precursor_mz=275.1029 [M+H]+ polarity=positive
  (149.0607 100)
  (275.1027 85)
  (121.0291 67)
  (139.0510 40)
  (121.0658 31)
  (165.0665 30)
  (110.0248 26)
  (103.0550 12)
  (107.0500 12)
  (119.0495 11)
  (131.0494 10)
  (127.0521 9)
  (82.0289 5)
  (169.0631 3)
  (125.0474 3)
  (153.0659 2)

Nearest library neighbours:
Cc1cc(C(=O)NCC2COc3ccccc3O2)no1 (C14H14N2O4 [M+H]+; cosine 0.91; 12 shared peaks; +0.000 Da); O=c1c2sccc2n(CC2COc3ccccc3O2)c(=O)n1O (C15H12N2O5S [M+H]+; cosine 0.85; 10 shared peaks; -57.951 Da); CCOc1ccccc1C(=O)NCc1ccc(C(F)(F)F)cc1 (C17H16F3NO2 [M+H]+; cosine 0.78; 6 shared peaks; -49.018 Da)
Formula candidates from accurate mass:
C14H14N2O4 (+1.0 ppm), C10H18F3O3P (+3.9 ppm), C12H19FN2S2 (-6.4 ppm), C7H19FN4O2S2 (+8.3 ppm), C14H14F4O (-9.0 ppm); 34 CHNOPSFCl formulas within 10 ppm
Neutral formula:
C14H14N2O4
Formula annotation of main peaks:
165.0665 C8H9N2O2+, 149.0607 C9H9O2+, 139.0510 C6H7N2O2+, 121.0658 C8H9O+, 121.0291 C7H5O2+, 110.0248 C5H4NO2+, 107.0500 C7H7O+, 103.0550 C8H7+
2D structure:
Cc1cc(C(=O)NCC2COc3ccccc3O2)on1
Instrument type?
Bruker timsTOF Pro 2
Collision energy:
20 eV
Collision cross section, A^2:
160.3
